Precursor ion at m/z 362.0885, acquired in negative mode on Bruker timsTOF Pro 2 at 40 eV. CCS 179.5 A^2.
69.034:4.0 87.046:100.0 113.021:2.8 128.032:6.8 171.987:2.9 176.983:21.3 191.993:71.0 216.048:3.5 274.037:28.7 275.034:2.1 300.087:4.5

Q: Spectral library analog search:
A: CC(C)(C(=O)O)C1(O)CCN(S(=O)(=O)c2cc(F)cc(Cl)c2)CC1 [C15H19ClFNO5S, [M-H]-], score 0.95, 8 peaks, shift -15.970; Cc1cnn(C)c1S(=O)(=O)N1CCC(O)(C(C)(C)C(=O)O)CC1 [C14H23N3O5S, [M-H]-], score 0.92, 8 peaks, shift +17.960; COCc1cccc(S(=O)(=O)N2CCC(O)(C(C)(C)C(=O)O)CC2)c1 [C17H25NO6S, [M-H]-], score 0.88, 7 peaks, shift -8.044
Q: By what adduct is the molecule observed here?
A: [M-H]-
Q: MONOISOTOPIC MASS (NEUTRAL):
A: 363.0952
Q: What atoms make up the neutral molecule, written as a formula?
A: C15H19F2NO5S
Q: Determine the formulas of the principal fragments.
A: 300.087 C14H16F2NO2S-, 274.037 C11H10F2NO3S-, 191.993 C6H4F2NO2S-, 176.983 C6H3F2O2S-, 87.046 C4H7O2-, 69.034 C4H5O-
Q: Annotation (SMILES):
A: c1(S(=O)(=O)N2CCC(O)(C(C)(C)C(=O)O)CC2)cc(F)cc(F)c1
